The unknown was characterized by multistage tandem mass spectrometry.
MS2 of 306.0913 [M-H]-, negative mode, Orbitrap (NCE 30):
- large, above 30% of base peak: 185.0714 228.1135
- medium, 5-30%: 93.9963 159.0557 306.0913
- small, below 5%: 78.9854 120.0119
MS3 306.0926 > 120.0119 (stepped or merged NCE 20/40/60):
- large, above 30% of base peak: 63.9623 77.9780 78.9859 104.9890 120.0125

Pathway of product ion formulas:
C14H16N3O3S- -(C11H10N2O)-> C3H6NO2S-
Question: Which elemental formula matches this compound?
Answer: C14H17N3O3S
Question: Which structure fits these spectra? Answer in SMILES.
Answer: CS(=O)(=O)N1CCN(C(=O)c2cccc3cc[nH]c23)CC1
